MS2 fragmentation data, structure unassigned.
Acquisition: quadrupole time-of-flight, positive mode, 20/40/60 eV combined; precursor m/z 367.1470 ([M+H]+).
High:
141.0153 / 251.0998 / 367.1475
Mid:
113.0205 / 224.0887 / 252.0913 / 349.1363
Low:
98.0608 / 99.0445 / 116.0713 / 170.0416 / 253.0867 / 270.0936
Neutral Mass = 366.1391
Fragments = 349.1363 C18H19F2N2O3+, 251.0998 C13H13F2N2O+, 224.0887 C12H12F2NO+, 141.0153 C7H3F2O+, 116.0713 C5H10NO2+, 113.0205 C6H3F2+, 99.0445 C5H7O2+
Formula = C18H20F2N2O4
Name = 1-({[1-(2,4-difluorobenzoyl)piperidin-4-yl]formamido}methyl)cyclopropane-1-carboxylic acid
Smiles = N(CC1(C(=O)O)CC1)C(=O)C1CCN(C(=O)c2ccc(F)cc2F)CC1
